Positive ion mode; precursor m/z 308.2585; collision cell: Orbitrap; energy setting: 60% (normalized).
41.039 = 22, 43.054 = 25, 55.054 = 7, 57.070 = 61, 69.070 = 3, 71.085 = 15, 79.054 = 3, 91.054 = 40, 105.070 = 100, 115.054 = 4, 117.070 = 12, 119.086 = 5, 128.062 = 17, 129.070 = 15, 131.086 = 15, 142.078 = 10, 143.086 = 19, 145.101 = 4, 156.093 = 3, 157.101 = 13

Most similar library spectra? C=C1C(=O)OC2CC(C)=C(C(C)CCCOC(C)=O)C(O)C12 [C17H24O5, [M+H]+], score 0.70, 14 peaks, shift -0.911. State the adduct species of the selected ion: [M+H]+. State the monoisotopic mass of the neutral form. 307.2511. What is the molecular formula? C19H33NO2. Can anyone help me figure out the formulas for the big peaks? 105.070 C8H9+; 91.054 C7H7+; 57.070 C4H9+. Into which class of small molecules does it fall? Organonitrogen compounds / Amines. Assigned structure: CCCCCCCCc1ccc(CCC(N)(CO)CO)cc1. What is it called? Fingolimod.
